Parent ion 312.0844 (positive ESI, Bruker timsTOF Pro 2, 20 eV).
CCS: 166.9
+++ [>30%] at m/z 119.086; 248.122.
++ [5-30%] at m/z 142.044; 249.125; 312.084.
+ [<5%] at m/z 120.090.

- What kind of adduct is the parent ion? [M+H]+
- Which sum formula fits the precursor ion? C13H18N3O2S2+
- Give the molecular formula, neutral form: C13H17N3O2S2
- how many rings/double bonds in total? 7
- 2D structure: Cc1ccc(C)c(CS(=O)(=O)c2nnc(N(C)C)s2)c1
